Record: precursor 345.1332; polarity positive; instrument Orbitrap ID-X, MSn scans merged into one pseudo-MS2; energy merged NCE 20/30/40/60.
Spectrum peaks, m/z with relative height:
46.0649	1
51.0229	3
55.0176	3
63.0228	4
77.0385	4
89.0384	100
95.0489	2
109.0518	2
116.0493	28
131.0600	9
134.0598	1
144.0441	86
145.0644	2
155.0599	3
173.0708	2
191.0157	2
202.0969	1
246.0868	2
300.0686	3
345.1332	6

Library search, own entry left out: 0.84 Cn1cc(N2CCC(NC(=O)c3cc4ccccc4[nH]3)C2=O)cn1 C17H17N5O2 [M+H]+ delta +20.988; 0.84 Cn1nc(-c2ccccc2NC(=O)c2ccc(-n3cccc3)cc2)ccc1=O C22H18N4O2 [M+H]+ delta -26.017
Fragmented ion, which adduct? [M+H]+
Possible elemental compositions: C18H15F3N4 (+3.0 ppm), C16H21FO7 (-3.5 ppm), C20H16N4O2 (-4.1 ppm), C13H29O4PS2 (+4.2 ppm); 40 CHNOPSFCl formulas within 5 ppm
Anyone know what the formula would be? C20H16N4O2
Which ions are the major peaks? 155.0599 C10H7N2+, 144.0441 C9H6NO+, 131.0600 C8H7N2+, 116.0493 C8H6N+, 77.0385 C6H5+
Which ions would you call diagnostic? 77.0385 = phenyl
Give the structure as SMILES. [nH]1c(C(=O)N2CC(c3nc(-c4ccccc4)no3)C2)cc2ccccc12
